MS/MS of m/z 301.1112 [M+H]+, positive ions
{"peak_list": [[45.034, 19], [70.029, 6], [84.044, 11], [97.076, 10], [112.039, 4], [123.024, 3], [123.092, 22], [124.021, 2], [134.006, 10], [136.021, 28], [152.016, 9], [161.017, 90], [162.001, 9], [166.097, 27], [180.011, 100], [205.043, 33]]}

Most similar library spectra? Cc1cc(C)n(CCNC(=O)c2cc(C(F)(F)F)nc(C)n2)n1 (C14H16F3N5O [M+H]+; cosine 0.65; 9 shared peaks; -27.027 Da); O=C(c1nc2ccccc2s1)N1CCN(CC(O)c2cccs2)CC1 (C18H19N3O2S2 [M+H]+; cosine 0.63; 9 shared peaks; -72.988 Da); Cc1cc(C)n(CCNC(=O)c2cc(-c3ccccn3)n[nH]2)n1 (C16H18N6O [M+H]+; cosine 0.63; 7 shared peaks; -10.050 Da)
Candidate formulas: C14H18ClFN2O2 (-0.5 ppm), C12H14F2N4O3 (+1.8 ppm), C15H16N4OS (-1.9 ppm); 19 CHNOPSFCl formulas within 5 ppm
Elemental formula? C15H16N4OS
Can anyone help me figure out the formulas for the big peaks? 205.043 C10H9N2OS+; 166.097 C8H12N3O+; 161.017 C8H5N2S+; 136.021 C7H6NS+; 123.092 C7H11N2+
Which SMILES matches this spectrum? Cc1cc(C)n(CCNC(=O)c2nc3ccccc3s2)n1
MS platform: Orbitrap ID-X
Collision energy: NCE 60%
